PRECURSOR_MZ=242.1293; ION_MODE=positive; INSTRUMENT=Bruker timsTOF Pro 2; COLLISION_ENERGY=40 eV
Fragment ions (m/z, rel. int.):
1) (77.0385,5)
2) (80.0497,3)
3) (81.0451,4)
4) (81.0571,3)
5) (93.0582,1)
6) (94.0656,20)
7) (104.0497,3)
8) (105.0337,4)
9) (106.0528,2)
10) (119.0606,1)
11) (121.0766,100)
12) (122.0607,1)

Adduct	[M+H]+
Candidate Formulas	C14H15N3O (+2.1 ppm), C11H16FN3O2 (-2.6 ppm), C8H17F2N3O3 (-7.4 ppm), C9H21FNO3P (-9.5 ppm); 10 CHNOPSFCl formulas within 10 ppm
Formula	C14H15N3O
Fragments	121.0766 C7H9N2+; 94.0656 C6H8N+; 77.0385 C6H5+
Diagnostic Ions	105.0337 = benzoyl; 77.0385 = phenyl
Rdbe	9
Smiles	O=C(NC1CCCc2cn[nH]c21)c1ccccc1
